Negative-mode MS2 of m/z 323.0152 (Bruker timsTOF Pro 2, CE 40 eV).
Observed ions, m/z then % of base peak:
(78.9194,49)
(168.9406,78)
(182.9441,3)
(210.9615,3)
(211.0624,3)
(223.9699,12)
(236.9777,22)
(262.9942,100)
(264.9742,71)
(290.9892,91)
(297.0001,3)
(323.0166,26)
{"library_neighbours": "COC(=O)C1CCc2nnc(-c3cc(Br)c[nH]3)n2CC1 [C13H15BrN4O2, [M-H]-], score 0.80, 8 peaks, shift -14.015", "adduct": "[M-H]-", "formula": "C12H13BrN4O2", "rdbe": "8", "groups": "ester; methoxy; aryl bromide", "smiles": "COC(=O)C1CCn2c(nnc2-c2cc(Br)c[nH]2)C1", "name": "methyl 3-(4-bromo-1H-pyrrol-2-yl)-5H,6H,7H,8H-[1,2,4]triazolo[4,3-a]pyridine-7-carboxylate"}
